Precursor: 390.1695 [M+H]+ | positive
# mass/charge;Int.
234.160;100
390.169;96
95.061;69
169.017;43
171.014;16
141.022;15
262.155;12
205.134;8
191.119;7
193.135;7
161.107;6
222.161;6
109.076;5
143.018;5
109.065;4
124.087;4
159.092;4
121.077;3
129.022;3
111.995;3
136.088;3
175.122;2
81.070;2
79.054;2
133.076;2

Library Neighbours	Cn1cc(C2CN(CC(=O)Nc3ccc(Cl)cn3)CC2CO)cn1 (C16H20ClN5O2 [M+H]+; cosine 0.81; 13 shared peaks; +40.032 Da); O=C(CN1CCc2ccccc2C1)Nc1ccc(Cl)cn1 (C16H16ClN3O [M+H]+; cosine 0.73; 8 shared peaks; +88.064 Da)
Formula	C19H24ClN5O2
Groups	amide, tertiary amine, pyridine, pyrrolidine, pyrazole, aryl chloride
Smiles	Cn1cc(C2CN(CC(=O)Nc3ccc(Cl)cn3)CC23CCOCC3)cn1
Name	N-(5-chloropyridin-2-yl)-2-[4-(1-methyl-1H-pyrazol-4-yl)-8-oxa-2-azaspiro[4.5]decan-2-yl]acetamide
Instrument	Bruker timsTOF Pro 2
Collision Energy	20/40/60 eV combined
Ccs	197.8
